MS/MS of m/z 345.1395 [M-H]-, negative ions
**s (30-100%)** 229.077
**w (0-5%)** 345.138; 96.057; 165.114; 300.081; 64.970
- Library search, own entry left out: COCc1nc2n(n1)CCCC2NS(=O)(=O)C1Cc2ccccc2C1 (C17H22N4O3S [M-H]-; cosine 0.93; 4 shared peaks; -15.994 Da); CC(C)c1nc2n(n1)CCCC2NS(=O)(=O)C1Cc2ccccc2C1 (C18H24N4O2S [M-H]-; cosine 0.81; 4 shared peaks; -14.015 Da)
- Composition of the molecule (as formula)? C17H22N4O2S
- Please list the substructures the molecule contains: sulfonamide; benzene ring
- Which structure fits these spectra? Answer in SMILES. CCc1nc2n(n1)CCCC2NS(=O)(=O)C1Cc2ccccc2C1
- Instrument: Bruker timsTOF Pro 2
- Collision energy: 20 eV
- Collision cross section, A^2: 184.1
